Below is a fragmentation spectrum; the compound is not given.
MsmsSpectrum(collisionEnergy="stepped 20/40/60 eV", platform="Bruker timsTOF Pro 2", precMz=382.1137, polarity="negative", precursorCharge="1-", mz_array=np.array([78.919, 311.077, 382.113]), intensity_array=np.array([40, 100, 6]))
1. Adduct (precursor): [M-H]-
2. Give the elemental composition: C17H26BrN3O2
3. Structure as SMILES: CCCCC(NC(=O)NCC)C(=O)NC(C)c1cccc(Br)c1
